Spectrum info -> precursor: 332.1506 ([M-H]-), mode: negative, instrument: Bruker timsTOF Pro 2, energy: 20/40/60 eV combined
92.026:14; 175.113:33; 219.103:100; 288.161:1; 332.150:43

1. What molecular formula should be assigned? C18H23NO5
2. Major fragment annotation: 219.103 C13H15O3-; 175.113 C12H15O-; 92.026 C6H4O-
3. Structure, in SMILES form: O=C(O)C1COCCN1C(=O)c1cccc(OC2CCCCC2)c1
